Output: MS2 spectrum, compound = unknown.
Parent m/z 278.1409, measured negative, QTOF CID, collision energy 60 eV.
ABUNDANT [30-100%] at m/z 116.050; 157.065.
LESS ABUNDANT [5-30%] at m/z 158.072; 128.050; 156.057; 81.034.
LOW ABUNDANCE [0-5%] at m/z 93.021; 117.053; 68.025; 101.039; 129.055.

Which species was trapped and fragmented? [M-H]-
Which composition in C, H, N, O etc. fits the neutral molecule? C16H17N5
Deduced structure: Cc1ncccc1CNC(c1ccccc1)c1nnc[nH]1
